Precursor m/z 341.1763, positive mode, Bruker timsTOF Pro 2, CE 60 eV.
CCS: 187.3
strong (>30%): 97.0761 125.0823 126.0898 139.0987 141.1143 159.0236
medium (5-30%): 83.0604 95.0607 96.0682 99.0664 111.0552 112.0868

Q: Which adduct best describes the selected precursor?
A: [M+H]+
Q: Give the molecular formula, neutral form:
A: C14H24N6O2S
Q: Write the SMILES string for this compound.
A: CC(C)c1nc(NS(=O)(=O)c2c(C)nn(C(C)C)c2C)n(C)n1
